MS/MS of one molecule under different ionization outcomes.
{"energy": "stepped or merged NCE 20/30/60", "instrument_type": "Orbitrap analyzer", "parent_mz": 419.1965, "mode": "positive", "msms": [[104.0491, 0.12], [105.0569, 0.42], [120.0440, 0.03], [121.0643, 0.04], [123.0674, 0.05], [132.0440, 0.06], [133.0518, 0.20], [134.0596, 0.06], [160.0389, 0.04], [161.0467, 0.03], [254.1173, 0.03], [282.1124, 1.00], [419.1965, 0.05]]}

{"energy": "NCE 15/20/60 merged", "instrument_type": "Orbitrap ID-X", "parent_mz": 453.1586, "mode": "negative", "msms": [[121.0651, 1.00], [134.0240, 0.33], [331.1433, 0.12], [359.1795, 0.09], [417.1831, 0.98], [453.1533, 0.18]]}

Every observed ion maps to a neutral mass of 418.1892 from 419.1965 as [M+H]+, 418.1892 from 453.1586 as [M+Cl]-.
Suggest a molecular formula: C25H26N2O4. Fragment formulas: from the [M+Cl]- precursor, 417.1831 C25H25N2O4-. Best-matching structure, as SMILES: CCOc1ccccc1NC(=O)c1cccc(NC(=O)COc2c(C)cccc2C)c1.
